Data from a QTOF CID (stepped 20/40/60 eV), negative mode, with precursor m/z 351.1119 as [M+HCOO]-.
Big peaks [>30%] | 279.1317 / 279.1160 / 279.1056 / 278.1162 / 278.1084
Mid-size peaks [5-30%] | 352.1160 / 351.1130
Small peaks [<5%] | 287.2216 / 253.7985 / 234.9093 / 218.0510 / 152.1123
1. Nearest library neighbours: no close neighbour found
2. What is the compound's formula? C16H19ClN2O2
3. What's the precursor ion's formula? C17H20ClN2O4-
4. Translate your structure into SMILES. C1C(C(N)=O)CCCC1C(=O)N1CCc2cc(Cl)ccc21
